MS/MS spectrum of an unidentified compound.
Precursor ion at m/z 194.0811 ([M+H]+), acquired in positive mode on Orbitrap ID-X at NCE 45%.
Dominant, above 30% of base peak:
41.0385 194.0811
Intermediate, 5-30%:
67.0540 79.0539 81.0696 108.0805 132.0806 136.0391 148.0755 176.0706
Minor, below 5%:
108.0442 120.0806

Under [M+H]+, neutral M equals 194.0811 - 1.0073 = 193.0738 Da.
We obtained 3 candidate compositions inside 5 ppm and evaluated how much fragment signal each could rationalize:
C10H11NO3 -0.4 ppm, 100%
C8H13F2NS +0.8 ppm, 68%
C5H12ClN5O +4.1 ppm, 39%
Second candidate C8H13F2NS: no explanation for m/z 176.0706. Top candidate C10H11NO3: C10H10NO2+.
In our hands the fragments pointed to C10H11NO3: -0.4 ppm, RDBE 6.
Explaining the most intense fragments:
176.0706 C10H10NO2+, loss of water (H2O)
148.0755 C9H10NO+, loss of formic acid (or H2O + CO) (CH2O2)
136.0391 C7H6NO2+, loss of C3H6O
108.0805 C7H10N+, loss of C3H2O3
41.0385 C3H5+, loss of C7H7NO3
Substructure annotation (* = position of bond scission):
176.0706 *C(=O)c1cn(C2CC2)c(C)cc1=O
148.0755 *c1cn(C2CC2)c(C)cc1=O
136.0391 *C(=O)c1cn(*)c(C)cc1=O
So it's Cc1cc(=O)c(C(=O)O)cn1C1CC1, which fits C10H11NO3.
